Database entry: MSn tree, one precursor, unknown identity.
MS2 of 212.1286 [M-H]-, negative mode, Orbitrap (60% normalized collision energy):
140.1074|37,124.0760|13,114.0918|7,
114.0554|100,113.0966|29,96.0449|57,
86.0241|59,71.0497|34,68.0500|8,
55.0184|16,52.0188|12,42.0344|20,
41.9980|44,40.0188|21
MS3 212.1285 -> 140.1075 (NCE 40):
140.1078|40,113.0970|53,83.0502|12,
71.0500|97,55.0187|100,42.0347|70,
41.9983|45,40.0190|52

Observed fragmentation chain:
C11H18NO3- -(C3H4O2)-> C8H14NO-
{"formula": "C11H19NO3", "name": "1-(2,3-dimethylbutanamido)cyclobutane-1-carboxylic acid", "smiles": "O=C(NC1(C(=O)O)CCC1)C(C)C(C)C"}
